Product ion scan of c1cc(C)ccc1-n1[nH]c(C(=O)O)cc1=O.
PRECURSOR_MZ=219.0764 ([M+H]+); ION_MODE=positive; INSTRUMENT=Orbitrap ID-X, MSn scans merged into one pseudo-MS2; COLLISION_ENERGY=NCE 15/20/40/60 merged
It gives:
[{219.0764, 100}, {79.0540, 22}, {146.0598, 20}, {91.0541, 20}, {95.0490, 16}, {103.0540, 15}, {201.0658, 14}, {118.0649, 12}]
